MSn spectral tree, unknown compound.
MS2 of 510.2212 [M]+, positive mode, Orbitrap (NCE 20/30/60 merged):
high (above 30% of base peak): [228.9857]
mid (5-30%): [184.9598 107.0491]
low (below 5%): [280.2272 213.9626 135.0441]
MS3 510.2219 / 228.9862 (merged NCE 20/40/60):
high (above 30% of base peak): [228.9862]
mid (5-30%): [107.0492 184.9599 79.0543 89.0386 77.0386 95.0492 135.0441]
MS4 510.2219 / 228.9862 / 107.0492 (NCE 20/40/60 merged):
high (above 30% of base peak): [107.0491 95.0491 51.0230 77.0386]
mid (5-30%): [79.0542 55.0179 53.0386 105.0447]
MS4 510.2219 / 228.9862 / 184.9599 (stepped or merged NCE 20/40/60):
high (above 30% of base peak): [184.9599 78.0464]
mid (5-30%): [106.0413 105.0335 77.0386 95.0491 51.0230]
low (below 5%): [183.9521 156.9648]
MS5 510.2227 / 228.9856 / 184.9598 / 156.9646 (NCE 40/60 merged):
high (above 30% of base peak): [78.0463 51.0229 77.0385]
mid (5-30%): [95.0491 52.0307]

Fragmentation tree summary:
C26H41BrNO4+, minus C17H31NO2 gives C9H10BrO2+, minus C2H3BrO gives C7H7O+
C26H41BrNO4+, minus C17H31NO2 gives C9H10BrO2+, minus C2H4O gives C7H6BrO+, minus CO gives C6H6Br+
FORMULA: C26H41BrNO4+
SMILES: COc1cc(Br)c(C[N+]2(CCOCCC3CCC4CC3C4(C)C)CCOCC2)cc1OC
NAME: Pinaverium
